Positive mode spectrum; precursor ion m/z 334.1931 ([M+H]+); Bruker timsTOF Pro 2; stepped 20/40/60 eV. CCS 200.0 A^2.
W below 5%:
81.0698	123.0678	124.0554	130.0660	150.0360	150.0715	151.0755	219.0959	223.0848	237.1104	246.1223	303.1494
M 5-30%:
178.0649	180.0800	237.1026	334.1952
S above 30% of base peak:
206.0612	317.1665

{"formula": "C18H24FN3O2", "smiles": "CN(C(=O)c1cc(N2CCCC2=O)ccc1F)C1CCC(N)CC1"}
